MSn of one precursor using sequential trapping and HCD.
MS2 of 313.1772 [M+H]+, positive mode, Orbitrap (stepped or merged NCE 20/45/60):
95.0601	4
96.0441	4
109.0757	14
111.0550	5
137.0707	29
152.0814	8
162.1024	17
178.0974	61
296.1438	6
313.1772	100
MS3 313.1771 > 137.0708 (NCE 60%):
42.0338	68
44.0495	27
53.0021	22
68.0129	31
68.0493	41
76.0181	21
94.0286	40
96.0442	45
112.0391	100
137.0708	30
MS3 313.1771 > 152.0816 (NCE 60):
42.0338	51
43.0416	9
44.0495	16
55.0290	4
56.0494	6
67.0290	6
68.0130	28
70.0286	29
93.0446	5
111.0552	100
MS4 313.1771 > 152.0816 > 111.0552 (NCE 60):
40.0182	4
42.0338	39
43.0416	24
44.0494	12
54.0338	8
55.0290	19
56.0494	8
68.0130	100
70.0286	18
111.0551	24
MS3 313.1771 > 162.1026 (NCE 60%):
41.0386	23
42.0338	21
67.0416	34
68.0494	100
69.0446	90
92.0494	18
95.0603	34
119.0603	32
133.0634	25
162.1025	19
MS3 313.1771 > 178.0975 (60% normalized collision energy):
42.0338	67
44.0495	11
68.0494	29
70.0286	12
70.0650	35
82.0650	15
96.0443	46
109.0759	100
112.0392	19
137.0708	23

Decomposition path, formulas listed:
C16H21N6O+ -(C9H12N4)-> C7H9N2O+
C16H21N6O+ -(C9H11N3)-> C7H10N3O+ -(C2H3N)-> C5H7N2O+
C16H21N6O+ -(C7H9N3O)-> C9H12N3+
C16H21N6O+ -(C7H9N3)-> C9H12N3O+
{"formula": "C16H20N6O", "smiles": "C1CN(c2ccnc(C3CC3)n2)CCN1c1cc(OC)ncn1"}
